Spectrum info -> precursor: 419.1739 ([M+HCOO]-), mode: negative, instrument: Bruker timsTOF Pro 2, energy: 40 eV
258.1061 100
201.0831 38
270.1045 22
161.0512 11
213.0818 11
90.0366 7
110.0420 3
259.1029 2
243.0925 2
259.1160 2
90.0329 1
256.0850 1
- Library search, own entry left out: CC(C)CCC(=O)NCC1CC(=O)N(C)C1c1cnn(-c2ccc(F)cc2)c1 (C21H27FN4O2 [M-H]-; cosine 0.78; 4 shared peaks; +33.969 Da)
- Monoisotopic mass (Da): 374.1754
- Which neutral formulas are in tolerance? C19H23FN4O3 (+0.7 ppm), C16H30ClF3N2S (-3.6 ppm), C15H32Cl2N2O4 (+4.8 ppm); 79 CHNOPSFCl formulas within 10 ppm
- Give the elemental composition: C19H23FN4O3
- Interpreted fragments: 270.1045 C15H13FN3O-, 258.1061 C14H13FN3O-, 213.0818 C13H10FN2-, 201.0831 C12H10FN2-, 161.0512 C9H6FN2-
- DBE: 10
- Annotation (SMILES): COC(C)C(=O)NCC1CC(=O)N(C)C1c1cnn(-c2ccc(F)cc2)c1
